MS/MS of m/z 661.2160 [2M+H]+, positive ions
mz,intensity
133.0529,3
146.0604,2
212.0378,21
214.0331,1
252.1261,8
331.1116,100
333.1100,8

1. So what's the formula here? C17H18N2O3S
2. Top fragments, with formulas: 212.0378 C9H10NO3S+
3. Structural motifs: amide; aniline nitrogen; sulfonamide; benzene ring
4. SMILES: Cc1ccc(C(=O)N2CCc3ccccc32)cc1NS(C)(=O)=O
5. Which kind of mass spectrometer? Bruker timsTOF Pro 2
6. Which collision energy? 20/40/60 eV combined
7. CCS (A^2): 237.4
